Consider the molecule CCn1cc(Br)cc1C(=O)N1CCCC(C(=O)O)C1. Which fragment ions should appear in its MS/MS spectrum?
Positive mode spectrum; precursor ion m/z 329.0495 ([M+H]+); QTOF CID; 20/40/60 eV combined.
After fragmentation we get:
92.0499:3[C6H6N+] 93.0575:6[C6H7N+] 143.9445:11[C4H3BrN+] 156.0659:2[C7H10NO3+] 171.9394:12[C5H3BrNO+] 171.9757:3[C6H7BrN+] 199.9710:100[C7H7BrNO+] 311.0404:3[C13H16BrN2O2+] 329.0504:12[C13H18BrN2O3+]
